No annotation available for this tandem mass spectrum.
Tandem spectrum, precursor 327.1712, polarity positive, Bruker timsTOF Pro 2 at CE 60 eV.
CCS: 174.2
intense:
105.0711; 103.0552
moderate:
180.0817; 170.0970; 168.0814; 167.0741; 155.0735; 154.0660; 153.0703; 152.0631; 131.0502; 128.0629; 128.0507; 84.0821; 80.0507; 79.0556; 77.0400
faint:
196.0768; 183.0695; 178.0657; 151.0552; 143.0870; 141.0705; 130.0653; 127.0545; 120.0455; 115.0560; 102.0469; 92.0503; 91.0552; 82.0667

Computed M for [M+H]+: 327.1712 - 1.0073 = 326.1639
40 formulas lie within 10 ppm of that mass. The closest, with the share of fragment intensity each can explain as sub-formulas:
C19H22N2O3 +2.7 ppm, 100%
C17H19FN6 -4.9 ppm, 93%
C12H19FN8O2 +7.4 ppm, 86%
No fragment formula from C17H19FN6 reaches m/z 120.0455, yet C19H22N2O3 explains it as C7H6NO+.
Top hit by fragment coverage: C19H22N2O3 [+2.7 ppm, RDBE 10]
My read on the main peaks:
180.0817 C13H10N+, loss of C6H13NO3
170.0970 C12H12N+, loss of C7H11NO3
168.0814 C12H10N+, loss of C7H13NO3
105.0711 C8H9+, loss of C11H14N2O3
103.0552 C8H7+, loss of C11H16N2O3
79.0556 C6H7+, loss of C13H16N2O3
77.0400 C6H5+, loss of C13H18N2O3; phenyl
Suggested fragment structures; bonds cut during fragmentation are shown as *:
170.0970 *c1cccn1CCc1ccccc1
168.0814 *c1cccn1CCc1ccccc1
105.0711 *CCc1ccccc1
103.0552 *CCc1ccccc1
The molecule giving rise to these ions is CC1(C(=O)O)CCN(C(=O)c2cccn2CCc2ccccc2)C1 (C19H22N2O3).
